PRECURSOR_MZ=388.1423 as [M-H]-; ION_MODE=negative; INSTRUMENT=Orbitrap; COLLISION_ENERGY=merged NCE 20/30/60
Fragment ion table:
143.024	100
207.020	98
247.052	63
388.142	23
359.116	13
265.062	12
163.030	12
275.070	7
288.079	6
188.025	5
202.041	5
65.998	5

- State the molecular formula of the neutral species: C18H20FN5O4
- Structural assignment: CON=C1CN(c2nc3c(cc2F)c(=O)c(C(=O)O)cn3C2CC2)CC1CN
- Name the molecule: Gemifloxacin
